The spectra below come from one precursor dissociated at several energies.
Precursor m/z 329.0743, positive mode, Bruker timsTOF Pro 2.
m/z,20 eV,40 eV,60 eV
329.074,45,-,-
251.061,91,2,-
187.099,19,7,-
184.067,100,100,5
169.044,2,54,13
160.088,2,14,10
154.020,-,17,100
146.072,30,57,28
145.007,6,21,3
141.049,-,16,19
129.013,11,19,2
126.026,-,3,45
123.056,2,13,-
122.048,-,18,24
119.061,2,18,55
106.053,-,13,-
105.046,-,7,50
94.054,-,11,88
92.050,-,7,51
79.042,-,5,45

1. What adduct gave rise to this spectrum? [M+H]+
2. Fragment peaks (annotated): 184.067 C8H12N2OS+, 169.044 C7H9N2OS+, 145.007 C4H5N2O2S+, 141.049 C6H9N2S+, 129.013 C4H5N2OS+, 92.050 C6H6N+
3. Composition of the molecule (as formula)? C12H16N4O3S2
4. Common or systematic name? N-(3-{[dimethyl(oxo)-lambda6-sulfanylidene]amino}phenyl)-2-methyl-1H-imidazole-5-sulfonamide
5. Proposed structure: Cc1ncc(S(=O)(=O)Nc2cccc(N=S(C)(C)=O)c2)[nH]1
